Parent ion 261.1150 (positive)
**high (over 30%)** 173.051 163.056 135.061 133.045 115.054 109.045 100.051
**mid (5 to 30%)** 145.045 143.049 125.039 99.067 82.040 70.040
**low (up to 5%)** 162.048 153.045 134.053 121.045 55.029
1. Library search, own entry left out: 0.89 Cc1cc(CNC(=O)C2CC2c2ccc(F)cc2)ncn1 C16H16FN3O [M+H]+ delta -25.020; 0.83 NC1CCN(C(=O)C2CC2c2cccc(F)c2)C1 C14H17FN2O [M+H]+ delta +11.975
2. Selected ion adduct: [M+H]+
3. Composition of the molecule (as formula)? C13H13FN4O
4. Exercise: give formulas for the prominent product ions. 163.056 C10H8FO+, 135.061 C9H8F+, 115.054 C9H7+
5. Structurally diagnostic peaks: 109.045 = fluorobenzyl
6. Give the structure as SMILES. O=C(NCc1ncn[nH]1)C1CC1c1ccc(F)cc1
7. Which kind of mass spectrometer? Orbitrap ID-X
8. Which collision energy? NCE 60
